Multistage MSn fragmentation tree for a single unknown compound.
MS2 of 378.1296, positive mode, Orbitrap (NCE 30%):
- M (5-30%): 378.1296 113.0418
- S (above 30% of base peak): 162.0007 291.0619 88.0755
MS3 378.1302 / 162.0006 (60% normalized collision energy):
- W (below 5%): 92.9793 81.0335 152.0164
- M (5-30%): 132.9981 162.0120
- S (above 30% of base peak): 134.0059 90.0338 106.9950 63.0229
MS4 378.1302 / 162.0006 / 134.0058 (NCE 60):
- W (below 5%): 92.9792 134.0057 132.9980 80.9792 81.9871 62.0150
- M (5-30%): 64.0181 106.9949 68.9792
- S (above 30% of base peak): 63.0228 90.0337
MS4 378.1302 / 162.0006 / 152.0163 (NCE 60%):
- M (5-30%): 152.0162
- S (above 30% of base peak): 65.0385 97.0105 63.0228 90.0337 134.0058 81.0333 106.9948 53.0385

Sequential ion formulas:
C18H24N3O2S2+, minus C10H20N2OS gives C8H4NOS+, minus CO gives C7H4NS+
- Which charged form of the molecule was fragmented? [M+H]+
- What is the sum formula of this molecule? C18H23N3O2S2
- Which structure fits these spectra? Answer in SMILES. O=C(NCC1(N2CCOCC2)CCSCC1)c1ccc2ncsc2c1
